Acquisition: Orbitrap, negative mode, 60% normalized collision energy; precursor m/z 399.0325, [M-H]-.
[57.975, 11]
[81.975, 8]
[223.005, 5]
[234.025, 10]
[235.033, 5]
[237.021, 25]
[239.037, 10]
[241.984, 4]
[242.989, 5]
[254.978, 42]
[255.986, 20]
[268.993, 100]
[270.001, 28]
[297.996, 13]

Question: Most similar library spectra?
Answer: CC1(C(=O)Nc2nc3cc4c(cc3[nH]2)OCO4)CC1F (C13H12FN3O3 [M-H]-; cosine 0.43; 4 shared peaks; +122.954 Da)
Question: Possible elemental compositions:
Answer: C18H13ClN4O3S (+0.2 ppm), C11H12F4N6O2S2 (-0.4 ppm), C15H17Cl2F3N2OS (+1.8 ppm), C18H11Cl2FN6 (-2.1 ppm); 134 CHNOPSFCl formulas within 5 ppm
Question: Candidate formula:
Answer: C18H13ClN4O3S
Question: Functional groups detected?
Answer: ester; benzene ring; pyridine; thiophene; aryl chloride
Question: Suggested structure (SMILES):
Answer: C(=O)(OCC)c1c(C)nc2sc3c(=O)nn[nH]c3c2c1-c1ccc(Cl)cc1
